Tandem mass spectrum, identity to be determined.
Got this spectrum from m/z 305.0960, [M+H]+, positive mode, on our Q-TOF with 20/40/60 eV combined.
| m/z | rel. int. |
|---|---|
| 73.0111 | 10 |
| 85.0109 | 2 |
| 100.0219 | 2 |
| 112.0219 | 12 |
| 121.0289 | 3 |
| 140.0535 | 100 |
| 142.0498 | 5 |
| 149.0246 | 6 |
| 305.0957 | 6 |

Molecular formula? C15H16N2O3S. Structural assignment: CCC(NC(=O)c1ccc(C(=O)O)cc1)c1ncc(C)s1. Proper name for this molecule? 4-{[1-(5-methyl-1,3-thiazol-2-yl)propyl]carbamoyl}benzoic acid.
